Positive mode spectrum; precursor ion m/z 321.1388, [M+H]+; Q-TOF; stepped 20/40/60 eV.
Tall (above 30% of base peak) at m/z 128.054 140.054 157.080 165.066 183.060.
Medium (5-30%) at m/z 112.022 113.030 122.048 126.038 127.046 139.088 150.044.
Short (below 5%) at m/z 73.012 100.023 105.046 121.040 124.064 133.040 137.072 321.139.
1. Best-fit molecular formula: C15H20N4O2S
2. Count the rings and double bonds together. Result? 8
3. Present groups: methoxy; urea; pyridine; thiazole
4. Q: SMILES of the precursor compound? COc1ccc(NC(=O)NCC(C)c2nc(C)cs2)c(C)n1
